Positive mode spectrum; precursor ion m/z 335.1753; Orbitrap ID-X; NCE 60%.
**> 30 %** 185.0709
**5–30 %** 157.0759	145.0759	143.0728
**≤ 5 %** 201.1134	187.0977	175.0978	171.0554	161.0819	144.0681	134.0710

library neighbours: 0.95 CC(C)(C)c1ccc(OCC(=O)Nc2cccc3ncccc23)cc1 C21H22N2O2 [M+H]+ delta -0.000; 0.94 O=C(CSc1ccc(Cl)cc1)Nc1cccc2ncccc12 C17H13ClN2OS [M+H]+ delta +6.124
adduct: [M+H]+
formula: C21H22N2O2
fragments: 185.0709 C11H9N2O+, 157.0759 C10H9N2+, 145.0759 C9H9N2+, 144.0681 C9H8N2+, 143.0728 C10H9N+
groups: amide, benzene ring, pyridine
smiles: c1(OCC(=O)Nc2cccc3ncccc23)cc(C)ccc1C(C)C
name: 2-(2-isopropyl-5-methylphenoxy)-N-(5-quinolinyl)acetamide
